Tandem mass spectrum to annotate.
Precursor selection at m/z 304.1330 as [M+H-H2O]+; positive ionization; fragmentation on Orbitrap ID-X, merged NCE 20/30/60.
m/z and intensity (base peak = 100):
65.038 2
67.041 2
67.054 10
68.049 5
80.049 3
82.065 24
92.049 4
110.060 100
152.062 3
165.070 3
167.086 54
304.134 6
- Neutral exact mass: 321.1365
- Calculated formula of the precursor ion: C20H18NO2+
- Peak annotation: 167.086 C13H11+; 110.060 C6H8NO+; 82.065 C5H8N+
- Neutral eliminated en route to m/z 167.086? C7H7NO2
- Deduce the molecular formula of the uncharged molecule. C20H19NO3
- What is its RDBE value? 12
- Which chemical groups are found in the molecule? amide, alcohol, benzene ring, furan
- SMILES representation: O=C(Cc1ccc(-c2ccccc2)cc1)NCC(O)c1ccoc1
